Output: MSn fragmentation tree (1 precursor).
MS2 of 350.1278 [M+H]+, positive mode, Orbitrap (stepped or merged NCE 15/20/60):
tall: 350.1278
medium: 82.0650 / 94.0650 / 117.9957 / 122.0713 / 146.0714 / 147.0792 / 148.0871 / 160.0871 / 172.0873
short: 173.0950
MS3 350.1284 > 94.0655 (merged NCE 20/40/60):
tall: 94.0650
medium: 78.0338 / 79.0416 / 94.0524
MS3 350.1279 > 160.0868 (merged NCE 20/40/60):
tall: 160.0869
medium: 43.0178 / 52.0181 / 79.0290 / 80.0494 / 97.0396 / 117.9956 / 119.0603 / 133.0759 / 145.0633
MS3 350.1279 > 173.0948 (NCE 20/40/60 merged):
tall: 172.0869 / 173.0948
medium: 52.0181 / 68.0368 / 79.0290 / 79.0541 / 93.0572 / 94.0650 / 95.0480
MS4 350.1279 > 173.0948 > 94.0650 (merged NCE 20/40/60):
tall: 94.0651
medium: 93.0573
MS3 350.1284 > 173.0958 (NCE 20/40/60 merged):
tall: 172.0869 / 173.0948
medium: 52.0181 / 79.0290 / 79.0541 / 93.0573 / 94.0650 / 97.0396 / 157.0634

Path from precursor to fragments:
C15H20N5O3S+ -(C9H12N4O3S)-> C6H8N+
C15H20N5O3S+ -(C6H10N2O3S)-> C9H10N3+
C15H20N5O3S+ -(C5H9N2O3S)-> C10H11N3+ -(C4H3N2)-> C6H8N+
{"formula": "C15H19N5O3S", "smiles": "Cc1noc(C)c1S(=O)(=O)N1CC2CN(c3cnccn3)CC2C1"}
